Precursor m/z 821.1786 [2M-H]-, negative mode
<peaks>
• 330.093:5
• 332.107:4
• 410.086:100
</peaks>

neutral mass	411.0923
formula	C17H21N3O5S2
instrument	Bruker timsTOF Pro 2
collision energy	20/40/60 eV combined
ccs	262.0
